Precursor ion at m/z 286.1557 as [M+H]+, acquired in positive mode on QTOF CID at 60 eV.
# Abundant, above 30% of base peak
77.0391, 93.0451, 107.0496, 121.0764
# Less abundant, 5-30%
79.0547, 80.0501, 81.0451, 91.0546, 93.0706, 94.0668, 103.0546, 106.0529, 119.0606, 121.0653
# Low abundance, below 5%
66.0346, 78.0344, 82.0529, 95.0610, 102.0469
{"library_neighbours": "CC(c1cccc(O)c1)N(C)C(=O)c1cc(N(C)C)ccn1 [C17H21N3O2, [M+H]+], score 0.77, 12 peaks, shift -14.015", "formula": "C16H19N3O2", "diagnostic_ions": "91.0546 = benzyl/tropylium; 77.0391 = phenyl", "smiles": "Cc1nccnc1C(C)NC(=O)CCc1cccc(O)c1"}
